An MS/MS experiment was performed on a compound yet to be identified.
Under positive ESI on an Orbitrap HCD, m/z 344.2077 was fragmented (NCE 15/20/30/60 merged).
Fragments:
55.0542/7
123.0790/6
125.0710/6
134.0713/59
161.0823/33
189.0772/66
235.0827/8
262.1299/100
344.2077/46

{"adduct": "[M+H]+", "formula": "C18H25N5O2", "smiles": "CCN(C(=O)c1cc(=O)n(-c2nc(C)cc(C)n2)[nH]1)C1CCCCC1"}
